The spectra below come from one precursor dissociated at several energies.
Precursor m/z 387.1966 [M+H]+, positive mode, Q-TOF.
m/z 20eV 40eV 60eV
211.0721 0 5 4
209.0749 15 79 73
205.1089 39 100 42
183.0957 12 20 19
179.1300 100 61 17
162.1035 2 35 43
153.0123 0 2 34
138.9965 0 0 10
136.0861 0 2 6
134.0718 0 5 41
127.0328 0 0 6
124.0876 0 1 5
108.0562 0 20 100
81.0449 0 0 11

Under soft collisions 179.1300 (C9H15N4+) leads; under hard collisions 108.0562 (C5H6N3+) leads.
1. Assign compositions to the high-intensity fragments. 209.0749 C10H13N2OS+; 205.1089 C10H13N4O+; 183.0957 C9H15N2S+; 179.1300 C9H15N4+; 162.1035 C9H12N3+; 153.0123 C6H5N2OS+; 138.9965 C5H3N2OS+; 134.0718 C7H8N3+
2. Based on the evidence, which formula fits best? C19H26N6OS
3. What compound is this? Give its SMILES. CCC1CCc2nc(NC(=O)NC3CCN(c4cccnn4)CC3)sc2C1
4. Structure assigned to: 3-(6-ethyl-4,5,6,7-tetrahydro-1,3-benzothiazol-2-yl)-1-[1-(pyridazin-3-yl)piperidin-4-yl]urea
